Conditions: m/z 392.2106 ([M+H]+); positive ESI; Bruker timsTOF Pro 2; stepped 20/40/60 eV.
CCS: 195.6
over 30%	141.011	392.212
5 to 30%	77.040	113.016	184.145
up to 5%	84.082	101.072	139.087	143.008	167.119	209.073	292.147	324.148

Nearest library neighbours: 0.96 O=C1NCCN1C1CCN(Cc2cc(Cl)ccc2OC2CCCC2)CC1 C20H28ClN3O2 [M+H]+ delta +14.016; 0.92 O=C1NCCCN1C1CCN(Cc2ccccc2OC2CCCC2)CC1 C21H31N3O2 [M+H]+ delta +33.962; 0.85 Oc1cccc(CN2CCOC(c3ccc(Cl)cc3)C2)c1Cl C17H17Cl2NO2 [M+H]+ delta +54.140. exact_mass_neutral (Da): 391.2027. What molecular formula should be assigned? C21H30ClN3O2. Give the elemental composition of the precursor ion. C21H31ClN3O2+. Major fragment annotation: 184.145 C9H18N3O+, 141.011 C7H6ClO+, 113.016 C6H6Cl+. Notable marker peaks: 77.040 = phenyl. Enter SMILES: O=C1NCCCN1C1CCN(Cc2cc(Cl)ccc2OC2CCCC2)CC1.
